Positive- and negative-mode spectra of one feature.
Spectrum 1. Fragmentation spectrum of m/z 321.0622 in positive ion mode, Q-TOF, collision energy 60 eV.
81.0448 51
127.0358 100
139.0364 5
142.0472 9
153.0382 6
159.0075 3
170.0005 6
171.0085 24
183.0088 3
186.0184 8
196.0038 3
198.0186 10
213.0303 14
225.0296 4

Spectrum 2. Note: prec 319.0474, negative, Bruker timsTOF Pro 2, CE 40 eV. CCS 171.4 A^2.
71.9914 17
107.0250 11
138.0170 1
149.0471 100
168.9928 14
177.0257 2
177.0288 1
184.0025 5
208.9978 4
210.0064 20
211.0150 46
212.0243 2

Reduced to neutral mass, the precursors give 320.0549 from 321.0622 as [M+H]+; 320.0547 from 319.0474 as [M-H]-.
Formula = C14H10F2N4OS
Fragments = from the [M-H]- precursor, 211.0150 C9H5F2N2S-, 210.0064 C9H4F2N2S-, 208.9978 C9H3F2N2S-, 107.0250 C5H3N2O-
Smiles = O=C(Cn1cccn1)Nc1nc(-c2ccc(F)c(F)c2)cs1
Name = N-[4-(3,4-difluorophenyl)-1,3-thiazol-2-yl]-2-(1H-pyrazol-1-yl)acetamide
